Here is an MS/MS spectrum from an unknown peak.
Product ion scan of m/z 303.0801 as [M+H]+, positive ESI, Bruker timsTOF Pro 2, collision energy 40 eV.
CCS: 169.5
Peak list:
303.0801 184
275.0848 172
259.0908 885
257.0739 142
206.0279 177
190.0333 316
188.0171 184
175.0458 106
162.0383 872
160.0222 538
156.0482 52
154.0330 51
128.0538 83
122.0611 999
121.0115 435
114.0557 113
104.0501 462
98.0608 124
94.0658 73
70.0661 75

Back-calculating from [M+H]+, 303.0801 - 1.0073 yields a neutral mass of 302.0728 Da.
Entry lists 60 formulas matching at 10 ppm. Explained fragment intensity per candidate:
C15H14N2O3S +1.0 ppm, 100%
C12H15FN2O4S -2.8 ppm, 97%
C9H15N6O2PS +4.4 ppm, 100%
C12H12F2N2O5 +4.6 ppm, 91%
C8H11FN8O2S +6.1 ppm, 100%
Equal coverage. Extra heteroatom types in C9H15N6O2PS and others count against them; C15H14N2O3S stands (+1.0 ppm, RDBE 10).
Peak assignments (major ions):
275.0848 C14H15N2O2S+, loss of carbon monoxide (CO)
259.0908 C14H15N2OS+, loss of carbon dioxide (CO2)
257.0739 C14H13N2OS+, loss of formic acid (or H2O + CO) (CH2O2)
190.0333 C10H8NOS+, loss of C5H7NO2
188.0171 C10H6NOS+, loss of C5H9NO2
162.0383 C9H8NS+, loss of C6H7NO3
160.0222 C9H6NS+, loss of C6H9NO3
Candidate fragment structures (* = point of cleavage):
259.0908 *C1CCCN1C(=O)c1cnc(-c2ccccc2)s1
257.0739 *C1CCCN1C(=O)c1cnc(-c2ccccc2)s1
190.0333 *C(=O)c1cnc(-c2ccccc2)s1
188.0171 *C(=O)c1cnc(-c2ccccc2)s1
Compound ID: (2R)-1-(2-phenyl-1,3-thiazole-5-carbonyl)pyrrolidine-2-carboxylic acid; molecular formula C15H14N2O3S; SMILES O=C(O)C1CCCN1C(=O)c1cnc(-c2ccccc2)s1
